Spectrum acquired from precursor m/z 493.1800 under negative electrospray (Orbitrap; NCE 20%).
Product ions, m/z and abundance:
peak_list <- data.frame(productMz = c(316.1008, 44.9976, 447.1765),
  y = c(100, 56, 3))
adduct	[M+HCOO]-
formula	C26H28N2O3S
precursor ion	C27H29N2O5S-
fragments	447.1765 C26H27N2O3S-, 316.1008 C17H18NO3S-
smiles	O=C(CC(c1ccccc1)c1ccccc1)NCCS(=O)(=O)N1CCc2ccccc2C1
